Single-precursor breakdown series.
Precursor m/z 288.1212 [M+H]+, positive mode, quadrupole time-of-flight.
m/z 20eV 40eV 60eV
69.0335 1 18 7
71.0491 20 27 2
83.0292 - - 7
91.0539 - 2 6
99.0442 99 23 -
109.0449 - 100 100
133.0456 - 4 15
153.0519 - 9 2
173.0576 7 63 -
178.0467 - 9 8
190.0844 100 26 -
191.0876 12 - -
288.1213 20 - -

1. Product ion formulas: 190.0844 C9H11F3N+, 173.0576 C9H8F3+, 99.0442 C5H7O2+, 71.0491 C4H7O+, 69.0335 C4H5O+
2. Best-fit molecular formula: C14H16F3NO2
3. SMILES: O=C(NC(Cc1ccccc1)C(F)(F)F)C1CCOC1
